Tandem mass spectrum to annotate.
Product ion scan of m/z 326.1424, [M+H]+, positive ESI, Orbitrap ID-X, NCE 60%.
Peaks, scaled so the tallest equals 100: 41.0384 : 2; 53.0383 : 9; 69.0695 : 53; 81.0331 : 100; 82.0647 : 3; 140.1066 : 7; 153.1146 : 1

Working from [M+H]+: M = 326.1424 - 1.0073 = 325.1351 Da.
Elemental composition C16H23NO4S (+1.1 ppm, RDBE 6), picked from 20 formulas within 5 ppm.
Peak-by-peak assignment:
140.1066 C8H14NO+, loss of C8H10O3S
81.0331 C5H5O+, loss of C11H19NO3S
69.0695 C5H9+, loss of C11H15NO4S
53.0383 C4H5+, loss of C12H19NO4S
Match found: C16H23NO4S / O=C(C1CCCC1)N1CCC(S(=O)(=O)Cc2ccco2)CC1
